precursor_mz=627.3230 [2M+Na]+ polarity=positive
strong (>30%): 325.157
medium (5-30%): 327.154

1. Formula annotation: C14H26N2O3S
2. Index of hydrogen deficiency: 3
3. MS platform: Bruker timsTOF Pro 2
4. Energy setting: 20 eV
5. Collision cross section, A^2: 249.7
